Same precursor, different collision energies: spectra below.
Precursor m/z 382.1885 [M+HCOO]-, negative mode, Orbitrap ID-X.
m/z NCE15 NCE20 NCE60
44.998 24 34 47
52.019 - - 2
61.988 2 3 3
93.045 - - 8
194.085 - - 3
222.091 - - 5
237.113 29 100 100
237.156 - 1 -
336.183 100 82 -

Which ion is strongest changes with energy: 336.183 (C19H22N5O-) at the low end, 237.113 (C14H13N4-) at the high end.
fragments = 336.183 C19H22N5O-, 237.113 C14H13N4-
formula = C19H23N5O
smiles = c1(-c2nc3nc(C)c(CC(=O)NCCCC)c(C)n3n2)ccccc1
name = N-BUTYL-2-{5,7-DIMETHYL-2-PHENYL-[1,2,4]TRIAZOLO[1,5-A]PYRIMIDIN-6-YL}ACETAMIDE
